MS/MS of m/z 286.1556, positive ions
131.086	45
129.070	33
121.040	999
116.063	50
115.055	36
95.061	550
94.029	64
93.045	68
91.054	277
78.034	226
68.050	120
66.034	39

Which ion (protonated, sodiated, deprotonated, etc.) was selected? [M+H]+
Neutral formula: C16H19N3O2
Formula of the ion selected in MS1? C16H20N3O2+
Key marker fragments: 91.054 = benzyl/tropylium
How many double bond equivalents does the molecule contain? 9
Which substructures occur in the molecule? alcohol, urea, benzene ring, pyridine
Resolved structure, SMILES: O=C(Nc1cccnc1)NC(CCCO)c1ccccc1
Instrument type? Bruker timsTOF Pro 2
CE: 60 eV
CCS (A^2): 172.6
